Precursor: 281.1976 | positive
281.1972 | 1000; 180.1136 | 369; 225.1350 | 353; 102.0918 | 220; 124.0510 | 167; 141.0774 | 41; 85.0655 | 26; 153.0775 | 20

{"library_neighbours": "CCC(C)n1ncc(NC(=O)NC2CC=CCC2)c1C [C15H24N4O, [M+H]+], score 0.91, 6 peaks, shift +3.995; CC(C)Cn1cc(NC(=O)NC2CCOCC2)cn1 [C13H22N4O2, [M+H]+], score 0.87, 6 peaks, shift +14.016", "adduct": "[M+H]+", "formula": "C14H24N4O2", "name": "3-[1-(butan-2-yl)-5-methyl-1H-pyrazol-4-yl]-1-(oxan-4-yl)urea", "smiles": "n1cc(NC(=O)NC2CCOCC2)c(C)n1C(C)CC", "instrument": "Bruker timsTOF Pro 2", "collision_energy": "20 eV", "ccs": "176.8"}
